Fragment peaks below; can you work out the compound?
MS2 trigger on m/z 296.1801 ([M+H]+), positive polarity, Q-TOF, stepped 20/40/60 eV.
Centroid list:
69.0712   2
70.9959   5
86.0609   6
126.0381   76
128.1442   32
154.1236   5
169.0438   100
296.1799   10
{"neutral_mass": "295.1718", "precursor_ion": "C15H26N3OS+", "fragments": "169.0438 C7H9N2OS+, 154.1236 C9H16NO+, 128.1442 C8H18N+, 126.0381 C6H8NS+, 86.0609 C4H8NO+", "formula": "C15H25N3OS", "rdbe": "5", "groups": "urea, thiazole", "smiles": "CCc1nc(CNC(=O)N(CC2CCC2)C(C)C)cs1"}
